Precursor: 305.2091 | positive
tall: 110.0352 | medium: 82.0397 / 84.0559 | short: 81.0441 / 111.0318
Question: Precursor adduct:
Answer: [M+H]+
Question: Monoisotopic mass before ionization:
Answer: 304.2012
Question: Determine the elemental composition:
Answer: C15H24N6O
Question: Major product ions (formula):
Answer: 110.0352 C4H4N3O+; 84.0559 C3H6N3+; 82.0397 C3H4N3+
Question: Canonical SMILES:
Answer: CC(C)Cn1cc(NC(=O)Nc2cnn(CC(C)C)c2)cn1
Question: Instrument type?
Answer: Bruker timsTOF Pro 2
Question: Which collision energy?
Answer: 60 eV
Question: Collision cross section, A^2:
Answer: 185.7
